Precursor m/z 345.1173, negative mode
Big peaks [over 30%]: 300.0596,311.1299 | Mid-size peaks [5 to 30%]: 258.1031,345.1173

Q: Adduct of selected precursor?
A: [M-H]-
Q: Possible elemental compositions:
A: C16H23FO5S (-1.3 ppm), C20H18N4S (-1.9 ppm), C19H22O4S (+2.0 ppm); 38 CHNOPSFCl formulas within 5 ppm
Q: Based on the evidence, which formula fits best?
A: C20H18N4S
Q: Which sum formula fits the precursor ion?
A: C20H17N4S-
Q: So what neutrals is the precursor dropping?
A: C2H7N (dimethylamine or ethylamine) to 300.0596
Q: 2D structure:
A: C(=S)(NCC)Nc1ccc(-c2nccc3c2[nH]c2ccccc23)cc1
Q: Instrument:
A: Orbitrap ID-X
Q: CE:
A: 15% (normalized)
